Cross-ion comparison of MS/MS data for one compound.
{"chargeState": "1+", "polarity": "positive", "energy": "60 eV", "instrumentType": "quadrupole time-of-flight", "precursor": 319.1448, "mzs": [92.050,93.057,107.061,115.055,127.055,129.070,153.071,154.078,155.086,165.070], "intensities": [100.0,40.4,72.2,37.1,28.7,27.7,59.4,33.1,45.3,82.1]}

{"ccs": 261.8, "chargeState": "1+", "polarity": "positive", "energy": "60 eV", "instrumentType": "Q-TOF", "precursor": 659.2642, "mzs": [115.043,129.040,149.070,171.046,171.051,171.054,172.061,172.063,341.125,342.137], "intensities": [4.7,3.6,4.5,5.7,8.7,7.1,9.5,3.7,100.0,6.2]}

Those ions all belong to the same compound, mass 318.1375 from 319.1448 as [M+H]+, 318.1375 from 659.2642 as [2M+Na]+.
formula: C20H18N2O2
fragments: from the [2M+Na]+ precursor, 341.125 C20H18N2NaO2+, 149.070 C8H9N2O+, 115.043 C8H5N+
smiles: O=C(COc1ccccc1-c1ccccc1)NCc1ccccn1
